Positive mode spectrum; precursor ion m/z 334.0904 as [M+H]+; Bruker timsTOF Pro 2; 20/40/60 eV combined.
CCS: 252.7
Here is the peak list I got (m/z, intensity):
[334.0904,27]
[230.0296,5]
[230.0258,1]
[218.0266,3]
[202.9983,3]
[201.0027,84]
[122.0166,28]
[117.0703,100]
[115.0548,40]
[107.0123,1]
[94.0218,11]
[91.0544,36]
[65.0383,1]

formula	C17H16FNO3S
smiles	CS(=O)(=O)c1ccc(F)c(C(=O)NCC2Cc3ccccc32)c1
